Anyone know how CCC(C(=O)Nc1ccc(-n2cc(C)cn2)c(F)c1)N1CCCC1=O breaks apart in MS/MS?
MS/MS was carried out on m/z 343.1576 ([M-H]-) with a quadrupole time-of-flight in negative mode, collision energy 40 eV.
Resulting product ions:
[84.046,223]; [143.062,23]; [155.049,58]; [189.047,111]; [190.079,1000]; [216.057,121]; [258.104,196]; [343.158,473]
